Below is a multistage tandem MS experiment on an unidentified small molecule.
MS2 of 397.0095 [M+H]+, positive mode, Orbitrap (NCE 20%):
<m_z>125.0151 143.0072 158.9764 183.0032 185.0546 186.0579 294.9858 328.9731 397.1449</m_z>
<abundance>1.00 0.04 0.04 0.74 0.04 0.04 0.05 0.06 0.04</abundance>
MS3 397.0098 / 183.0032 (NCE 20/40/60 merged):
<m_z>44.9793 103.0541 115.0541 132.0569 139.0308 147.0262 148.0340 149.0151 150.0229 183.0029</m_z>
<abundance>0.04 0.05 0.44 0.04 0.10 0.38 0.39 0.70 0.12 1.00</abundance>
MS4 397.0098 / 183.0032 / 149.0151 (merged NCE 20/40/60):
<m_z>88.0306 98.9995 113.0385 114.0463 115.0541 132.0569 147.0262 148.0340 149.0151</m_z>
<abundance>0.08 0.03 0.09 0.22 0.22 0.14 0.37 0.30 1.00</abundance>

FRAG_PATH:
C18H16Cl3N2S+, minus C9H8Cl2N2 gives C9H8ClS+, minus H2S gives C9H6Cl+
1. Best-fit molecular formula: C18H15Cl3N2S
2. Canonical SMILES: Clc1ccc(CSC(Cn2ccnc2)c2ccc(Cl)cc2Cl)cc1
3. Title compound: sulconazole
